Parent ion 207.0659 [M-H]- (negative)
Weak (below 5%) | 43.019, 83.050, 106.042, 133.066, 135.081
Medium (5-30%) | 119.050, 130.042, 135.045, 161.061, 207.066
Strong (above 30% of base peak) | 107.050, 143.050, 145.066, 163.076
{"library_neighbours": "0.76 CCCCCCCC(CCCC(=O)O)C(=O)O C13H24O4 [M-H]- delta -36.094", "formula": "C11H12O4", "fragments": "163.076 C10H11O2-; 161.061 C10H9O2-; 145.066 C10H9O-; 143.050 C10H7O-; 135.045 C8H7O2-; 130.042 C9H6O-; 119.050 C8H7O-; 107.050 C7H7O-", "name": "1,5-dihydroxy-5,6,7,8-tetrahydronaphthalene-2-carboxylic acid", "smiles": "O=C(O)c1ccc2c(c1O)CCCC2O", "instrument": "Orbitrap ID-X", "collision_energy": "NCE 45"}
